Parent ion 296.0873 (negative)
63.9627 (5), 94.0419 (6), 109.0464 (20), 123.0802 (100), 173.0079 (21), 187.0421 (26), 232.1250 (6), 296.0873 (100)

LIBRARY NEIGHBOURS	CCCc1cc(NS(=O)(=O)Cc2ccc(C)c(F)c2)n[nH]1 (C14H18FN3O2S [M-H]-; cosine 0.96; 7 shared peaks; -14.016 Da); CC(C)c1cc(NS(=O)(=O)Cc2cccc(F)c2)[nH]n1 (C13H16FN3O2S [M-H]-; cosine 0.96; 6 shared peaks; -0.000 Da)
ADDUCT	[M-H]-
NEUTRAL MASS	297.0947
FORMULA	C13H16FN3O2S
FRAGMENTS	187.0421 C6H9N3O2S-; 173.0079 C7H6FO2S-; 109.0464 C7H6F-; 63.9627 O2S-
RDBE	7
SMILES	CCCc1cc(NS(=O)(=O)Cc2cccc(F)c2)n[nH]1
NAME	1-(3-fluorophenyl)-N-(5-propyl-1H-pyrazol-3-yl)methanesulfonamide
INSTRUMENT	Bruker timsTOF Pro 2
COLLISION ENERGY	stepped 20/40/60 eV
CCS	166.5
